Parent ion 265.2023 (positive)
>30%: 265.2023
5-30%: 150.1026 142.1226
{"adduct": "[M+H]+", "neutral_mass": "264.1950", "candidate_formulas": "C14H24N4O (0.0 ppm), C11H25FN4O2 (-4.3 ppm)", "formula": "C14H24N4O", "fragments": "150.1026 C8H12N3+, 142.1226 C8H16NO+", "groups": "tertiary amine; morpholine; pyrimidine", "smiles": "Cc1cc(NCCN2CCOC(C)(C)C2)nc(C)n1", "instrument": "Orbitrap ID-X", "collision_energy": "20% (normalized)"}
